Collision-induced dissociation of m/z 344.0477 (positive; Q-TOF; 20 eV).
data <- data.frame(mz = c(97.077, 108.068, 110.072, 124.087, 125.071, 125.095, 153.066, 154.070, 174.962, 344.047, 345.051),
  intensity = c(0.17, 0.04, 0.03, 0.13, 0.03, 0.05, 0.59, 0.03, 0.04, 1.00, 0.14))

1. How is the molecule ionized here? [M+H]+
2. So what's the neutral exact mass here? 343.0394
3. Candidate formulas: C12H12ClFN5O2P (+0.9 ppm), C9H7F2N9O2S (-2.1 ppm), C13H14ClN3O4S (+3.1 ppm), C15H10F4NO2P (+5.5 ppm); 114 CHNOPSFCl formulas within 10 ppm
4. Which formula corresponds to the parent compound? C13H14ClN3O4S
5. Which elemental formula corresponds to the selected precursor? C13H15ClN3O4S+
6. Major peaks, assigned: 153.066 C7H9N2O2+; 124.087 C6H10N3+; 97.077 C5H9N2+
7. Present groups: carboxylic acid, sulfonamide, benzene ring, pyrazole, aryl chloride
8. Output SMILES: Cc1c(C(NS(=O)(=O)c2ccccc2Cl)C(=O)O)cnn1C
